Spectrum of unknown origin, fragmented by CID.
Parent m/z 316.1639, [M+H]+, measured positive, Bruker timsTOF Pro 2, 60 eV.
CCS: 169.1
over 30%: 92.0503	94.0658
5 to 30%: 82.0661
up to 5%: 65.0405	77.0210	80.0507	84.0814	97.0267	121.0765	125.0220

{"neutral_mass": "315.1558", "precursor_ion": "C15H21F3N3O+", "fragments": "84.0814 C5H10N+, 82.0661 C5H8N+, 77.0210 C3H3F2+", "formula": "C15H20F3N3O", "rdbe": "6", "groups": "amide, secondary amine, pyridine, pyrrolidine, trifluoromethyl", "smiles": "c1cncc(CN(CC2CCNC2)C(=O)CCC(F)(F)F)c1"}
